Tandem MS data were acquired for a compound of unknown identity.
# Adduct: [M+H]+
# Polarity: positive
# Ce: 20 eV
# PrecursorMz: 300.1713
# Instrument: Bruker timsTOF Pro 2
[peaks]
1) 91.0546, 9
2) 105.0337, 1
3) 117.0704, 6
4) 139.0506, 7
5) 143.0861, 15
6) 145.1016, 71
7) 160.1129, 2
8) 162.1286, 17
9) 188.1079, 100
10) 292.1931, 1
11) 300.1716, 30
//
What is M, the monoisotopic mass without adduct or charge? 299.1634. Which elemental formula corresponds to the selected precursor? C17H22N3O2+. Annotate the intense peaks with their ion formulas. 188.1079 C12H14NO+, 162.1286 C11H16N+, 145.1016 C11H13+. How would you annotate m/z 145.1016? C11H13+. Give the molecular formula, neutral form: C17H21N3O2. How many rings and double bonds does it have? 9. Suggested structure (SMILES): c1c(CNC(=O)N2CCC(Cc3ccccc3)C2)noc1C.
